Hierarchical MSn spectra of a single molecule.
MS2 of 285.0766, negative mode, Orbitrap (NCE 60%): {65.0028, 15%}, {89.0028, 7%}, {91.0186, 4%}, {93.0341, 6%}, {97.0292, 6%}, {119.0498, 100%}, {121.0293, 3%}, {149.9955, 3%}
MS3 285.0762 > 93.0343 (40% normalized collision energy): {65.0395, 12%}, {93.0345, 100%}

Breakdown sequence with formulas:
C16H13O5- -(C10H8O4)-> C6H5O-
Adduct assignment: [M-H]-
What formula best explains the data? C16H14O5
Candidate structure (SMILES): COc1cc(O)c2c(c1)OC(c1ccc(O)cc1)CC2=O
Q: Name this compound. Sakuranetin
Literature-reported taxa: Piper crassinervium, Populus tremuloides and 53 more
